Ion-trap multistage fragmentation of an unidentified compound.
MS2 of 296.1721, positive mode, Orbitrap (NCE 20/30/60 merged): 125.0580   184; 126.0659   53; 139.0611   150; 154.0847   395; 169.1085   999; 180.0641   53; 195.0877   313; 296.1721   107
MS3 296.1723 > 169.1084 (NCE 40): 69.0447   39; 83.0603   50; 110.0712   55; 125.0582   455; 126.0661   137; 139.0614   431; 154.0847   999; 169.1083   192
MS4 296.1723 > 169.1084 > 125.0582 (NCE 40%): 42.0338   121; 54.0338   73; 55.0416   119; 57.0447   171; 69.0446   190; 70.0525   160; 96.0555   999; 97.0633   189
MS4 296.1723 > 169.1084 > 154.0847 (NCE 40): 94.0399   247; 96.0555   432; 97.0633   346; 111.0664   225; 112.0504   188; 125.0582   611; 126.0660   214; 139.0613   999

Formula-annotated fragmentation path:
C13H22N5O3+ -(C6H9NO2)-> C7H13N4O+ -(C2H6N)-> C5H7N3O+
C13H22N5O3+ -(C6H9NO2)-> C7H13N4O+ -(CH3)-> C6H10N4O+
1. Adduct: [M+H]+
2. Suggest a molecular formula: C13H21N5O3
3. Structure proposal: COc1ncnc(N(C)C)c1NC(=O)NC1(C)CCOC1
